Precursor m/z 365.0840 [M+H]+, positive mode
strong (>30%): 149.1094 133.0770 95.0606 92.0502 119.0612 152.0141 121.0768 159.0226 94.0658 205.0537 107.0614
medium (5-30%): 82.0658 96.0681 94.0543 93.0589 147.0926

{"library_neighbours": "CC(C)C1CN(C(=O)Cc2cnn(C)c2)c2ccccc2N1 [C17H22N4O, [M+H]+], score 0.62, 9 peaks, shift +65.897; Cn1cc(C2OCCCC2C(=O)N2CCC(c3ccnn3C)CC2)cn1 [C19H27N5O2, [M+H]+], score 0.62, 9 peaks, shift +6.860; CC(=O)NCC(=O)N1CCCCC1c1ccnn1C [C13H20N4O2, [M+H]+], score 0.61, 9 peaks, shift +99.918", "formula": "C16H17ClN4O2S", "precursor_ion": "C16H18ClN4O2S+", "fragments": "159.0226 C5H7N2O2S+, 121.0768 C7H9N2+, 119.0612 C7H7N2+, 95.0606 C5H7N2+, 92.0502 C6H6N+", "smiles": "CCc1nc(S(=O)(=O)Nc2ccc(Cl)cc2C#N)cn1CC1CC1", "name": "N-(4-chloro-2-cyanophenyl)-1-(cyclopropylmethyl)-2-ethyl-1H-imidazole-4-sulfonamide", "instrument": "Bruker timsTOF Pro 2", "collision_energy": "60 eV", "ccs": "182.8"}
